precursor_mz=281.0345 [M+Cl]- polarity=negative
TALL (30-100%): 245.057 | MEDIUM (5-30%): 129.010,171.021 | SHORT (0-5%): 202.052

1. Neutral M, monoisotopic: 246.0652
2. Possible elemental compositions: C9H11FN2O5 (-0.4 ppm), C7H13F3N2O2S (+0.5 ppm), C15H9F3 (-2.2 ppm); 13 CHNOPSFCl formulas within 5 ppm
3. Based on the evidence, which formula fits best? C9H11FN2O5
4. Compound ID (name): doxifluridine
5. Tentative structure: CC1OC(n2cc(F)c(=O)[nH]c2=O)C(O)C1O
6. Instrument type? Orbitrap ID-X
7. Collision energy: NCE 20
